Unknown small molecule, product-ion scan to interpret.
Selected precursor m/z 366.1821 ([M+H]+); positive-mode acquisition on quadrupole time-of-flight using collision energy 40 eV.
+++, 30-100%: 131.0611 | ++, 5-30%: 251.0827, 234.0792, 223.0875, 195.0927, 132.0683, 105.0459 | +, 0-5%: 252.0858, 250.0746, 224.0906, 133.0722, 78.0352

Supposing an [M+H]+ ion, M works out to 366.1821 - 1.0073 = 365.1748 Da.
The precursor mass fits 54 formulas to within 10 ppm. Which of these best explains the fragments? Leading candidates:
C14H23N9OS +0.5 ppm, 84%
C21H23N3O3 +2.4 ppm, 97%
C19H20FN7 -4.4 ppm, 87%
C16H24ClN7O +4.8 ppm, 80%
C14H20FN9O2 +6.6 ppm, 86%
C21H23N3O3 (+2.4 ppm, RDBE 12) gives the best fit to the product ions.
Interpreting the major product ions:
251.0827 C15H11N2O2+, loss of C6H13NO
234.0792 C15H10N2O+, loss of C6H14NO2
223.0875 C14H11N2O+, loss of C7H13NO2
195.0927 C13H11N2+, loss of C8H13NO3
131.0611 C8H7N2+, loss of C13H17NO3
Annotation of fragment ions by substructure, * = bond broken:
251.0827 *C(=O)c1cccc(OCc2cn3ccccc3n2)c1
223.0875 *c1cccc(OCc2cn3ccccc3n2)c1
131.0611 *Cc1cn2ccccc2n1
With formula C21H23N3O3, the structure that explains the spectrum is CN(CC1CCOC1)C(=O)c1cccc(OCc2cn3ccccc3n2)c1.
